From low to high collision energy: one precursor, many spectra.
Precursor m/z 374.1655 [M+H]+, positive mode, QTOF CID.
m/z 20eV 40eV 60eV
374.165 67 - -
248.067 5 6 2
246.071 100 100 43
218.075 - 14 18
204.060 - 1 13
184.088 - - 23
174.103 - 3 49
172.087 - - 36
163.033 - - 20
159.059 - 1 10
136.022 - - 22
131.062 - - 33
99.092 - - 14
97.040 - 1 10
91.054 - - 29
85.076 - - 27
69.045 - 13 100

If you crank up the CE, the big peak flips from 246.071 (C12H12N3OS+) to 69.045 (C3H5N2+).
Fragments	246.071 C12H12N3OS+; 218.075 C11H12N3S+; 204.060 C10H10N3S+; 174.103 C10H12N3+; 172.087 C10H10N3+; 163.033 C8H7N2S+; 131.062 C8H7N2+; 99.092 C5H11N2+
Formula	C18H23N5O2S
Smiles	CC(=O)N1CCN(C(=O)CSc2nnc(C)n2-c2ccccc2C)CC1
